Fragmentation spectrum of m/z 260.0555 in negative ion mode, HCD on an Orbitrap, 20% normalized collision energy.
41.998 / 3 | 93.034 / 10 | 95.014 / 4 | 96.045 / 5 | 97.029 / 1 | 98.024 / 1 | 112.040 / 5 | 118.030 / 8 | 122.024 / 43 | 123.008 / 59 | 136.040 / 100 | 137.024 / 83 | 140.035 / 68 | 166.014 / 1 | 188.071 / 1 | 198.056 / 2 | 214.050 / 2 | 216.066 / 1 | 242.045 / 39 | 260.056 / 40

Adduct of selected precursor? [M-H]-
Elemental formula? C13H11NO5
Notable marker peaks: 41.998 = cyanate
Report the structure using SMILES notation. O=C(NC1=CC(=O)C2OC2C1O)c1ccccc1O
Common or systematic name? (+)-DHMEQ
